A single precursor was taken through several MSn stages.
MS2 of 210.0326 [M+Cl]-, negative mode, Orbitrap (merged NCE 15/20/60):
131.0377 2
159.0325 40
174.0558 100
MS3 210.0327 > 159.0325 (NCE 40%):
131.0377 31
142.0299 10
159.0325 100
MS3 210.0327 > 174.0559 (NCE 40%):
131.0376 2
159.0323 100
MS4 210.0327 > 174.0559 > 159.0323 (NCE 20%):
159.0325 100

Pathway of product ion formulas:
C10H9ClNO2- -(CH4Cl)-> C9H5NO2-
C10H9ClNO2- -(ClH)-> C10H8NO2- -(CH3)-> C9H5NO2-
{"formula": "C10H9NO2", "class": "Isoquinolines and derivatives / Isoquinolones and derivatives", "smiles": "COc1c[nH]c(=O)c2ccccc12", "name": "4-methoxy-2h-isoquinolin-1-one"}
